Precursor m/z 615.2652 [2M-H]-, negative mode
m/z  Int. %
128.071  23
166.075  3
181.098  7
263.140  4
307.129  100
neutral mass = 308.1372
formula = C15H20N2O5
precursor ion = C30H39N4O10-
rdbe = 7
smiles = Cc1ccc(C(=O)N(C)CC(=O)N2CCCC(C(=O)O)C2)o1
instrument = Bruker timsTOF Pro 2
collision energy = 40 eV
ccs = 231.9
